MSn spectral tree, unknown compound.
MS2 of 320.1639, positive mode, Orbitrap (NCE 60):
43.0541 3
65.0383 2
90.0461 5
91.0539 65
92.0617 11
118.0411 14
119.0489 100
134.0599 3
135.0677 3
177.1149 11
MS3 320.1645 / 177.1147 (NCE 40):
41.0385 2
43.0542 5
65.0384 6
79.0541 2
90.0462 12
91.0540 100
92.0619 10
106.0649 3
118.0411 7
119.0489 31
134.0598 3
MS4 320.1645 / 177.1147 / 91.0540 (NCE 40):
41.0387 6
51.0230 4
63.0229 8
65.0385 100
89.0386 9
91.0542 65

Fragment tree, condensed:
C21H22NO2+, minus C10H7O gives C11H15NO+, minus C4H8NO gives C7H7+
{"adduct": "[M+H]+", "formula": "C21H21NO2", "name": "3-[(2-naphthyloxy)methyl]-N-propylbenzamide", "smiles": "O=C(NCCC)c1cccc(COc2ccc3ccccc3c2)c1"}
